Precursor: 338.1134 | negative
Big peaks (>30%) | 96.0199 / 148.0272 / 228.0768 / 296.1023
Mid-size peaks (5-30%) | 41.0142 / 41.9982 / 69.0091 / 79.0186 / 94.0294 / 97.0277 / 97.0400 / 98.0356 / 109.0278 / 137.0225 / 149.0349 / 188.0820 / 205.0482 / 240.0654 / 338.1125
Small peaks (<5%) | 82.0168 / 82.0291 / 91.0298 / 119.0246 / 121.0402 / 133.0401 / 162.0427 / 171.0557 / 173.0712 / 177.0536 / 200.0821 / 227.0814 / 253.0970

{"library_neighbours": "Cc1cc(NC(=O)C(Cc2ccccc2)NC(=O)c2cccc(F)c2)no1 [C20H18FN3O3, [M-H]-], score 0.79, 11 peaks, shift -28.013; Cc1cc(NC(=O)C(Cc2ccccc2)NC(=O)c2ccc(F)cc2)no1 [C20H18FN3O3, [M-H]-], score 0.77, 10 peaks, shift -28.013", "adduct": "[M-H]-", "neutral_mass": "339.1219", "formula": "C18H17N3O4", "fragments": "296.1023 C16H14N3O3-; 228.0768 C12H10N3O2-; 148.0272 C7H4N2O2-; 97.0400 C4H5N2O-; 79.0186 C5H3O-", "smiles": "Cc1cc(NC(=O)C(Cc2ccccc2)NC(=O)c2ccco2)no1", "instrument": "Orbitrap ID-X, MSn scans merged into one pseudo-MS2", "collision_energy": "NCE 15/20/40/60 merged"}
